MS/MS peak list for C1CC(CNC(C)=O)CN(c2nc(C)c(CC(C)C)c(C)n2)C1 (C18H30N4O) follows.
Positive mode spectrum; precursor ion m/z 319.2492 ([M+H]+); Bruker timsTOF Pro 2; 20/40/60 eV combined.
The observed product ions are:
- SMALL PEAKS: 137.095,150.102 [C8H12N3+],162.103 [C9H12N3+],180.150 [C10H18N3+],232.181 [C14H22N3+],246.197 [C15H24N3+],258.196 [C16H24N3+],277.239 [C16H29N4+]
- MID-SIZE PEAKS: 98.097 [C6H12N+],149.095,163.111,192.150 [C11H18N3+],204.149 [C12H18N3+],260.212 [C16H26N3+]
- BIG PEAKS: 206.165 [C12H20N3+],319.250 [C18H31N4O+]
